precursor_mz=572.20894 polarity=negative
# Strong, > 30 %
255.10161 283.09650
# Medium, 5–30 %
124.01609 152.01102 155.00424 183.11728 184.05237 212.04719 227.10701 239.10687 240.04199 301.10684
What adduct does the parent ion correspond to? [M-H]-. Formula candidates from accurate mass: C22H43ClF3NO6S2 (-1.8 ppm), C35H32N3O3P (-3.3 ppm), C33H35NO6S (-4.0 ppm); 252 CHNOPSFCl formulas within 5 ppm. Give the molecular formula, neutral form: C33H35NO6S. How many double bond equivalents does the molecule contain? 17. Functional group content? amide; sulfone; phenol; benzene ring. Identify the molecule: TW-37. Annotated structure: CC(C)c1ccccc1Cc1cc(C(=O)Nc2ccc(S(=O)(=O)c3ccccc3C(C)(C)C)cc2)c(O)c(O)c1O. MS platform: Orbitrap ID-X. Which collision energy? NCE 60%.
